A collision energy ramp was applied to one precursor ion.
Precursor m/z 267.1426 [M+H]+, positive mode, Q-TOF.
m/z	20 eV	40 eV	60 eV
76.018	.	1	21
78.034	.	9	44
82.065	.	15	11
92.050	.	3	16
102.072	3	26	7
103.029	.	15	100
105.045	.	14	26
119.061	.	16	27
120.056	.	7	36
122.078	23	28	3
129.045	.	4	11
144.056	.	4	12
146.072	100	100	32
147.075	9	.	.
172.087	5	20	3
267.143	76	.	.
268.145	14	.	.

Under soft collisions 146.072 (C8H8N3+) leads; under hard collisions 103.029 (C6H3N2+) leads.
{"fragments": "172.087 C10H10N3+; 146.072 C8H8N3+; 144.056 C8H6N3+; 129.045 C8H5N2+; 122.078 C5H10F2N+; 120.056 C6H6N3+; 119.061 C7H7N2+; 105.045 C6H5N2+", "formula": "C13H16F2N4", "smiles": "C1CN(c2ncccc2C#N)CCN1CC(C)(F)F"}
